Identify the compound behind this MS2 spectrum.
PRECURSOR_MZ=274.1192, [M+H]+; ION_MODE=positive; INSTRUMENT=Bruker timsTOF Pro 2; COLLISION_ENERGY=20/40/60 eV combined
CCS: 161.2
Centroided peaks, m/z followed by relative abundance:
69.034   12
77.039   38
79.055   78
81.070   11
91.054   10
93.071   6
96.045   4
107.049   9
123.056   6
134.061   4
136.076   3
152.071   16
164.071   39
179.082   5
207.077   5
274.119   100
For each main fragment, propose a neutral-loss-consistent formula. 164.071 C9H10NO2+; 152.071 C8H10NO2+; 79.055 C6H7+; 77.039 C6H5+; 69.034 C4H5O+
From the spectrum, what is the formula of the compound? C14H15N3O3
Proposed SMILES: O=C1C2CC=CCC2C(=O)N1Cc1noc(C2CC2)n1
